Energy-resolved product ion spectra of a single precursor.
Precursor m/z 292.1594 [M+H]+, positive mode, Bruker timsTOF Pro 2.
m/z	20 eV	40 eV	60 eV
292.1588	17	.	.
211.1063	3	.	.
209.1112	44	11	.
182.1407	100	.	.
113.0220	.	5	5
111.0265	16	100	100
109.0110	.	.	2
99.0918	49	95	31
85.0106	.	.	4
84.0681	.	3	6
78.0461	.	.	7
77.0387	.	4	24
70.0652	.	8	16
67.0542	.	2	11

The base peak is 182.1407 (C8H16N5+) when the collision energy is low and 111.0265 (C6H7S+) when it is high.
fragments	209.1112 C11H17N2S+, 182.1407 C8H16N5+, 111.0265 C6H7S+, 99.0918 C5H11N2+, 70.0652 C4H8N+, 67.0542 C5H7+
formula	C14H21N5S
smiles	CC(c1ccsc1)N1CCN(Cc2nncn2C)CC1
name	1-[(4-methyl-4H-1,2,4-triazol-3-yl)methyl]-4-[1-(thiophen-3-yl)ethyl]piperazine
